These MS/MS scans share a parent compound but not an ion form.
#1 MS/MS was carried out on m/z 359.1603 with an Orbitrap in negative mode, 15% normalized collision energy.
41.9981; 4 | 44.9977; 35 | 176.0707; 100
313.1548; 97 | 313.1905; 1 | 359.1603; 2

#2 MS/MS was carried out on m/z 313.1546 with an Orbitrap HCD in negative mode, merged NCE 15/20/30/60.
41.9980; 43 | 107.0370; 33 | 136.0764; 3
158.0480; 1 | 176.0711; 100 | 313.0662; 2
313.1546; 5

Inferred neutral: 314.1621 from 359.1603 as [M+HCOO]-, 314.1619 from 313.1546 as [M-H]-
formula	C18H22N2O3
fragments	from the [M-H]- precursor, 176.0711 C10H10NO2-; 136.0764 C8H10NO-; 107.0370 C6H5NO-; 41.9980 CNO-
smiles	CCOc1ccc(NC(=O)NCC(C)(O)c2ccccc2)cc1
name	1-(4-ethoxyphenyl)-3-(2-hydroxy-2-phenylpropyl)urea
